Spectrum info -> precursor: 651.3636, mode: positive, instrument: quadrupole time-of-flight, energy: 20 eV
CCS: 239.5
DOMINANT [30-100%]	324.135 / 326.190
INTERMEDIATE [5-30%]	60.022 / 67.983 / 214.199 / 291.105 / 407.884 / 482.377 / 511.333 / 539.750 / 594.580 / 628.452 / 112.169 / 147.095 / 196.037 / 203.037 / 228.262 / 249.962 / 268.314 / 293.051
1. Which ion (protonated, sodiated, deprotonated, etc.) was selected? [2M+H]+
2. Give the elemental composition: C19H23N3O2
3. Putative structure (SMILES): Cc1ncn(CC(=O)N(C)C2CCCc3ccccc32)c(=O)c1C
